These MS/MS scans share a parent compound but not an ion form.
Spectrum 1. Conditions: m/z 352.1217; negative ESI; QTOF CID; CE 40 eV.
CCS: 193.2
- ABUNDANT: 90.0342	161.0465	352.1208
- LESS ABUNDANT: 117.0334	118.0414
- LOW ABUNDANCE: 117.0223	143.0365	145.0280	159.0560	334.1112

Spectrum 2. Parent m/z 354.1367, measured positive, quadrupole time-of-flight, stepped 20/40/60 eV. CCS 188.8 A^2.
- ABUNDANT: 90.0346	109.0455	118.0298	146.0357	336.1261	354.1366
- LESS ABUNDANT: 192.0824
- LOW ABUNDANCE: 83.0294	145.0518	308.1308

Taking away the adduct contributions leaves 353.1290 from 352.1217 as [M-H]-, 353.1294 from 354.1367 as [M+H]+.
Formula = C18H16FN5O2
Fragments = from the [M-H]- precursor, 334.1112 C18H13FN5O-; 161.0465 C7H5N4O-; 143.0365 C7H3N4-; 118.0414 C6H4N3-; 117.0334 C8H5O-
Name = N-{1-[(4-fluorophenyl)methyl]-2-oxopyrrolidin-3-yl}-1H-1,2,3-benzotriazole-5-carboxamide
Smiles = Fc1ccc(CN2CCC(NC(=O)c3ccc4[nH]nnc4c3)C2=O)cc1
